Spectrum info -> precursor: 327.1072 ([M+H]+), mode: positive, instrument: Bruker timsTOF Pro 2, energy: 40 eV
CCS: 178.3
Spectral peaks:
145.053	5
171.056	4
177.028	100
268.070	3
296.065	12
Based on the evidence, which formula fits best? C14H13F3N4O2. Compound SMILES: CNC(=O)c1cccc(NC(=O)c2cnn(CC(F)(F)F)c2)c1.
